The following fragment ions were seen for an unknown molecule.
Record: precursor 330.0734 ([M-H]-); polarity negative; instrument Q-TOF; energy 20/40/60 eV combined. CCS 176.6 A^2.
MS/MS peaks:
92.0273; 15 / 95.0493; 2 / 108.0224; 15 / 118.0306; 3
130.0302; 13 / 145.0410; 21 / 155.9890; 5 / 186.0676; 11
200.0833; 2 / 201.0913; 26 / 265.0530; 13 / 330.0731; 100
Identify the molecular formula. C13H15F2N3O3S. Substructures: aniline nitrogen, sulfonamide, benzene ring, pyrazole. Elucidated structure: Cc1cc(NS(=O)(=O)c2ccc(OCC(F)F)cc2)n(C)n1.
